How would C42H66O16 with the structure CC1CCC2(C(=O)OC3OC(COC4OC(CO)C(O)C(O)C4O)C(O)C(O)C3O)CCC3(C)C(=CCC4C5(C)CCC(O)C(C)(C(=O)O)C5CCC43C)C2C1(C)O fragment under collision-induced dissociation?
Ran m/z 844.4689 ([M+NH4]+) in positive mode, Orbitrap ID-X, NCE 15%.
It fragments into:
> 30 %	145.0493, 439.3212, 457.3313, 485.3265, 503.3368
5–30 %	85.0280, 127.0385, 163.0598, 221.1543, 289.0919, 324.1293, 325.1132, 342.1409, 421.3114, 467.3163, 844.4670
